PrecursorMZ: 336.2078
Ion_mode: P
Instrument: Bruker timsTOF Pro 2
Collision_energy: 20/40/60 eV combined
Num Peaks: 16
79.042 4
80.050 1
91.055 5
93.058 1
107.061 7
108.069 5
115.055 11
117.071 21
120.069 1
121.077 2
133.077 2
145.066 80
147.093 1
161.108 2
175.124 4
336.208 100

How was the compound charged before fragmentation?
[M+H]+
What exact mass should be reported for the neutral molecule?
335.1998
Which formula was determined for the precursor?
C21H26N3O+
Assign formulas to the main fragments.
175.124 C11H15N2+, 145.066 C10H9O+, 117.071 C9H9+, 115.055 C9H7+, 108.069 C6H8N2+, 107.061 C6H7N2+, 91.055 C7H7+, 79.042 C5H5N+
m/z 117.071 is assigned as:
C9H9+
Proposed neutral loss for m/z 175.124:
C10H11NO
Which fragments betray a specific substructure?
91.055 = benzyl/tropylium
Formula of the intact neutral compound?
C21H25N3O
What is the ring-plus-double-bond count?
11
Q: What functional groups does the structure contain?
amide, aniline nitrogen, benzene ring, pyridine, piperidine
Structure, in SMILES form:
O=C(NCC1CCN(c2ccncc2)CC1)c1ccc2c(c1)CCC2
